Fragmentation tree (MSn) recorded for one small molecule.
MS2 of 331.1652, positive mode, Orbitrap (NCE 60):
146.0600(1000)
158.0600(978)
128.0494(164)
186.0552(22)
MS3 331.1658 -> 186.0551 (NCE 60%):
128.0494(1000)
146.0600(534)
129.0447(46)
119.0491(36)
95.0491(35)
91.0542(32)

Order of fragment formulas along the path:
C18H23N2O4+ -(C7H15NO2)-> C11H8NO2+
Precursor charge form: [M+H]+
Formula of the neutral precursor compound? C18H22N2O4
Translate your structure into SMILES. CCC(CC)(NC(=O)Cn1ccc2ccccc2c1=O)C(=O)OC
